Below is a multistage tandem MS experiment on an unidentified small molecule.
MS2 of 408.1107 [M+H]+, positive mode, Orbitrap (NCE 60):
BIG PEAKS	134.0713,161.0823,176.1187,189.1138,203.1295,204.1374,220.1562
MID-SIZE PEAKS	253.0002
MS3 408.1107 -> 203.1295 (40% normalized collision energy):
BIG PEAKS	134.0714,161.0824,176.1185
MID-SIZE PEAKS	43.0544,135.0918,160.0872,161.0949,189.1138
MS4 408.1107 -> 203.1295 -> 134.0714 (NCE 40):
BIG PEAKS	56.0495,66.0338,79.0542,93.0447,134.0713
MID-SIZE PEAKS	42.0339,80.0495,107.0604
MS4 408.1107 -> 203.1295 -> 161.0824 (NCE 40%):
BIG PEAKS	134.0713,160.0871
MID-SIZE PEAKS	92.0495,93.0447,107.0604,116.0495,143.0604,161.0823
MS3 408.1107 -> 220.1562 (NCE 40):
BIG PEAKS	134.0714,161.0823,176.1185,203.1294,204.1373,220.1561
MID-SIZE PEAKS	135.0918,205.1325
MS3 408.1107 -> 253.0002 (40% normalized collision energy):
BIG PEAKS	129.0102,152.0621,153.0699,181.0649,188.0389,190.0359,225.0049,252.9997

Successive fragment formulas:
C17H20Cl2N7O+ -(C6H5Cl2N3O)-> C11H15N4+ -(C3H6)-> C8H9N4+
C17H20Cl2N7O+ -(C6H2Cl2N2O)-> C11H18N5+
What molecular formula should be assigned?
C17H19Cl2N7O
Best-matching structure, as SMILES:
Cc1nn(C)c2nc(NNC(=O)Nc3cc(Cl)nc(Cl)c3)cc(C(C)C)c12
